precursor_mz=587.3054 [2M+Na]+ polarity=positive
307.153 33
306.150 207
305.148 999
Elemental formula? C14H22N2O4. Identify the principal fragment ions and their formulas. 305.148 C14H22N2NaO4+. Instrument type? Bruker timsTOF Pro 2. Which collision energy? 20/40/60 eV combined. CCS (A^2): 238.1.
